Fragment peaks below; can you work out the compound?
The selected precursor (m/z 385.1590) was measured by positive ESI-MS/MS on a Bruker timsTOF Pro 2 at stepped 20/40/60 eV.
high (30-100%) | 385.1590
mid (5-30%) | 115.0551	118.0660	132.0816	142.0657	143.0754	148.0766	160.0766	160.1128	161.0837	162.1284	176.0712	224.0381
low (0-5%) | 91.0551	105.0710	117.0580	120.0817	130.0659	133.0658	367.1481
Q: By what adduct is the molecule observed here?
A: [M+H]+
Q: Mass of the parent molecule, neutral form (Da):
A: 384.1508
Q: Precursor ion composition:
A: C21H25N2O3S+
Q: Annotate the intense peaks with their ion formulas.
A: 224.0381 C10H10NO3S+; 162.1284 C11H16N+; 161.0837 C10H11NO+; 160.1128 C11H14N+; 160.0766 C10H10NO+; 132.0816 C9H10N+; 118.0660 C8H8N+; 115.0551 C9H7+
Q: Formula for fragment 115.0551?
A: C9H7+
Q: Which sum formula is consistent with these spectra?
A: C21H24N2O3S
Q: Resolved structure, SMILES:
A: O=C1CCCc2cc(S(=O)(=O)N3CCC(Cc4ccccc4)C3)ccc2N1
